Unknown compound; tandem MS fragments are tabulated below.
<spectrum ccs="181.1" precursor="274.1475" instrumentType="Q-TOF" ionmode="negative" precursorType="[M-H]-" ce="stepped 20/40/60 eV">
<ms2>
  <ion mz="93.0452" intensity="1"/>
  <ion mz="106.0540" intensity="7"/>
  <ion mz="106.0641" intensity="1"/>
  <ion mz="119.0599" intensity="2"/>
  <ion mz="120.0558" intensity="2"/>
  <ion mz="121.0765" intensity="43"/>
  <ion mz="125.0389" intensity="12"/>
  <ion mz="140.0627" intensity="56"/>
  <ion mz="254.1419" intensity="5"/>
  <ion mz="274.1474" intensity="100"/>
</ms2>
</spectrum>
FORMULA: C14H18FN5
SMILES: CCc1ncnc(N2CCC(c3ncc[nH]3)CC2)c1F
